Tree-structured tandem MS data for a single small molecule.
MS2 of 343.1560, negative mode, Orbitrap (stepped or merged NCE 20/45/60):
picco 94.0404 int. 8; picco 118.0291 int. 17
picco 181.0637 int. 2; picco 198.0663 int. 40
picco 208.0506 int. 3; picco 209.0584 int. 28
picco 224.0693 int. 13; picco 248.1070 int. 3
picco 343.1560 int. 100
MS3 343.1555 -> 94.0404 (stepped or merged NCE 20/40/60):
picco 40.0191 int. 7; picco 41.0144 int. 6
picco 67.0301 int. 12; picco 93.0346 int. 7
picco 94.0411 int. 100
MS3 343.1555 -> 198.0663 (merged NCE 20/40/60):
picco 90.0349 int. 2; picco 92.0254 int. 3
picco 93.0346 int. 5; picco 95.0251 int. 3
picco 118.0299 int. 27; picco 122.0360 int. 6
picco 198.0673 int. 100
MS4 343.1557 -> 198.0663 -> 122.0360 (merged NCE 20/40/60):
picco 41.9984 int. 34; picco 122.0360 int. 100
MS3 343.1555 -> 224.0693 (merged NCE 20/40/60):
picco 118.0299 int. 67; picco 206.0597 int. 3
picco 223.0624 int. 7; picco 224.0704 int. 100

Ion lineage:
C21H19N4O- -(C9H11)-> C12H8N4O-
- Adduct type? [M-H]-
- Which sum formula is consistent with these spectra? C21H20N4O
- What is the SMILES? CCc1cccc(C)c1Nc1c(-c2ccccc2O)nc2cnccn12
- Proper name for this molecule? 2-{3-[(2-ethyl-6-methylphenyl)amino]imidazo[1,2-a]pyrazin-2-yl}phenol
